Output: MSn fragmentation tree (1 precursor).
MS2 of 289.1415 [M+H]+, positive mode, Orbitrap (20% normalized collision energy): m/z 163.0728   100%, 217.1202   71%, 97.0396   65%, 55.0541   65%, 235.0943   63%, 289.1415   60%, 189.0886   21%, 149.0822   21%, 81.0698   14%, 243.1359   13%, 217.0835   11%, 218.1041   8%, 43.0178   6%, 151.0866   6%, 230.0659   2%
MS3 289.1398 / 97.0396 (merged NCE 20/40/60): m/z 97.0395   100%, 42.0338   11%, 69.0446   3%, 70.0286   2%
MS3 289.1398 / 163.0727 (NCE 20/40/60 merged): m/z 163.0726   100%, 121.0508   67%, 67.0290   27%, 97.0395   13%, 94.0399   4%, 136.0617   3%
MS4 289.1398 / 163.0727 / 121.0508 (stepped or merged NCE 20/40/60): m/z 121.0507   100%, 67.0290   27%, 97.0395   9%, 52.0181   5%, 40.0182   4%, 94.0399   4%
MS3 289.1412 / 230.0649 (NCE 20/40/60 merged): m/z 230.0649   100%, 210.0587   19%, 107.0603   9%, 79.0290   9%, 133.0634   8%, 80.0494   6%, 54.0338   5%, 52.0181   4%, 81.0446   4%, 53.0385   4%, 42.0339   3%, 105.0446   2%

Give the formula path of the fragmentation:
C13H17N6O2+, minus C7H10O2 gives C6H7N6+, minus CH2N2 gives C5H5N4+
{"formula": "C13H16N6O2", "smiles": "CC(OCC1CC1)C(=O)Nc1ncnn1-c1ncccn1"}
